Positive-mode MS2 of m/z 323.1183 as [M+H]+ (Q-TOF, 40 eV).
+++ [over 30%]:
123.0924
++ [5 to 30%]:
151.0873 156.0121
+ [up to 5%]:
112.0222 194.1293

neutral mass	322.1100
formula	C14H18N4O3S
precursor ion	C14H19N4O3S+
fragments	156.0121 C6H6NO2S+, 151.0873 C8H11N2O+, 123.0924 C7H11N2+
smiles	Cc1nn(C)c(C)c1CC(=O)NC(C)c1ncc(C(=O)O)s1
